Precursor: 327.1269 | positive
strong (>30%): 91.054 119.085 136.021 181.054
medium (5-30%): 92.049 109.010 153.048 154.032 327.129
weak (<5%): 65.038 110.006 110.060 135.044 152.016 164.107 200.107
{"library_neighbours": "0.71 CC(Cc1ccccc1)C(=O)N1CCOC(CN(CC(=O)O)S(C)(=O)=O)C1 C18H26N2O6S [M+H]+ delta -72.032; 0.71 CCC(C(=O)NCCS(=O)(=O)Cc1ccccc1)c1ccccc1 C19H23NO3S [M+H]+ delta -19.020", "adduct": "[M+H]+", "formula": "C17H18N4OS", "precursor_ion": "C17H19N4OS+", "groups": "amide, benzene ring, thiophene", "smiles": "N(Cc1cn(-c2cccs2)nn1)C(=O)C(CC)c1ccccc1", "instrument": "Orbitrap ID-X", "collision_energy": "NCE 20/30/60 merged"}
